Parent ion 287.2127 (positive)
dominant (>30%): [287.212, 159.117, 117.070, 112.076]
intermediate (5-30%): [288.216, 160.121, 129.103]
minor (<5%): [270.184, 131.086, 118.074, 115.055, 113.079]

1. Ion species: [M+H]+
2. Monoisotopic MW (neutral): 286.2045
3. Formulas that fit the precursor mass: C15H27FN2O2 (-0.8 ppm), C18H26N2O (+3.2 ppm), C13H26F4N2 (+7.7 ppm), C11H23FN8 (+8.6 ppm); 8 CHNOPSFCl formulas within 10 ppm
4. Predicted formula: C18H26N2O
5. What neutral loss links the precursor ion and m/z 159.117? C6H12N2O
6. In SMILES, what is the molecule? CC1(C)C(NCCNC(=O)C2CC2)CC1c1ccccc1
7. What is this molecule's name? N-{2-[(2,2-dimethyl-3-phenylcyclobutyl)amino]ethyl}cyclopropanecarboxamide
8. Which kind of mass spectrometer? Bruker timsTOF Pro 2
9. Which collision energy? 20 eV
10. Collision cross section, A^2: 174.8
